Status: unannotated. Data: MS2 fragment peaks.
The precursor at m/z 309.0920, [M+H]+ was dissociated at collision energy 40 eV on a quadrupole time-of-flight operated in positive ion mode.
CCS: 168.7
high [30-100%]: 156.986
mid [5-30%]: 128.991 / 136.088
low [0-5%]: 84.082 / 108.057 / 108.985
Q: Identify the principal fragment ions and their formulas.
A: 156.986 C7H3ClFO+; 128.991 C6H3ClF+
Q: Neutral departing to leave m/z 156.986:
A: C7H12N4
Q: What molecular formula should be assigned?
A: C14H14ClFN4O
Q: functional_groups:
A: amide; benzene ring; piperidine; aryl fluoride; aryl chloride
Q: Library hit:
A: 1-(3-chloro-2-fluorobenzoyl)-2-(1H-1,2,4-triazol-3-yl)piperidine
Q: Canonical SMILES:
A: O=C(c1cccc(Cl)c1F)N1CCCCC1c1nc[nH]n1
